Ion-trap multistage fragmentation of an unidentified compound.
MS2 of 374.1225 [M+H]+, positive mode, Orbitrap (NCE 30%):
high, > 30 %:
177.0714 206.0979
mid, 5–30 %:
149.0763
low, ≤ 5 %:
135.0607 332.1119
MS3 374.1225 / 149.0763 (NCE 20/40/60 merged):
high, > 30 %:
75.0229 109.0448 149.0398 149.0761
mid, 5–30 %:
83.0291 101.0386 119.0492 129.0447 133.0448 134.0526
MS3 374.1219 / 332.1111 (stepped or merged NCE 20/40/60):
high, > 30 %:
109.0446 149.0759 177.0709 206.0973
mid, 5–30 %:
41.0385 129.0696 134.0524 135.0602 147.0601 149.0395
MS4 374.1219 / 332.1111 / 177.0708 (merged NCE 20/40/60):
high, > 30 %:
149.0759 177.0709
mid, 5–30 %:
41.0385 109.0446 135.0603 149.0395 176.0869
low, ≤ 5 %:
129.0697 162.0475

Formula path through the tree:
C20H21FNO3S+, minus C10H11NO3S gives C10H10F+
C20H21FNO3S+, minus C2H2O gives C18H19FNO2S+, minus C7H9NOS gives C11H10FO+
1. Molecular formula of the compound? C20H20FNO3S
2. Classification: Thienopyridines
3. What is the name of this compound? Prasugrel
4. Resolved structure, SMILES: CC(=O)Oc1cc2c(s1)CCN(C(C(=O)C1CC1)c1ccccc1F)C2
